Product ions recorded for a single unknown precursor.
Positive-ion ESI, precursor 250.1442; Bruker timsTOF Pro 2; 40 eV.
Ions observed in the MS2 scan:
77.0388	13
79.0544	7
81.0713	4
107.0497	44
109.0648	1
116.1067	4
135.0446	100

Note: [M+H]+ assumed; M = 250.1442 - 1.0073 = 249.1369 Da.
Considering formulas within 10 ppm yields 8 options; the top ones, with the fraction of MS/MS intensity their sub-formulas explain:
C7H19N7OS -1.0 ppm, 67%
C14H19NO3 +1.7 ppm, 100%
C9H20ClN5O +5.2 ppm, 62%
C7H16FN7O2 +7.9 ppm, 67%
C12H16FN5 -8.2 ppm, 42%
Taking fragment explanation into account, C14H19NO3 ranks highest (+1.7 ppm; RDBE 6).
Candidate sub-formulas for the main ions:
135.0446 C8H7O2+, loss of C6H13NO
116.1067 C6H14NO+, loss of C8H6O2
107.0497 C7H7O+, loss of C7H13NO2
81.0713 C6H9+, loss of C8H11NO3
79.0544 C6H7+, loss of C8H13NO3
77.0388 C6H5+, loss of C8H15NO3; phenyl
Substructures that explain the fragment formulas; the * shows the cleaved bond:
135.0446 *C(=O)c1ccc(O)cc1C
116.1067 *NC1CCCC1CO
107.0497 *c1ccc(O)cc1C
81.0713 *CC1CCCC1*
Our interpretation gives 4-hydroxy-N-[2-(hydroxymethyl)cyclopentyl]-2-methylbenzamide (C14H19NO3): Cc1cc(O)ccc1C(=O)NC1CCCC1CO
